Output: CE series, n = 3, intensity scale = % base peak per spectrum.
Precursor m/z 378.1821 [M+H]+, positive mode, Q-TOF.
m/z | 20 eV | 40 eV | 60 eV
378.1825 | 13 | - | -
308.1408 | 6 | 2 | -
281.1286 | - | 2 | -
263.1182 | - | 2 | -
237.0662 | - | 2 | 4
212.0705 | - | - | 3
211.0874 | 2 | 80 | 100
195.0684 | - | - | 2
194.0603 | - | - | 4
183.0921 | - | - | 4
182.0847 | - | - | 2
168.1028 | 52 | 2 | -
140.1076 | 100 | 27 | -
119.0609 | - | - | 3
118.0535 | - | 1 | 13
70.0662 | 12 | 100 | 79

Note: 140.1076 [C8H14NO+] is the top peak at low CE, replaced by 211.0874 [C13H11N2O+] once the energy is high.
Molecular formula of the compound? C22H23N3O3. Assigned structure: CCCC(=O)N1CCCC1C(=O)Nc1ccc(-c2nc3ccccc3o2)cc1.
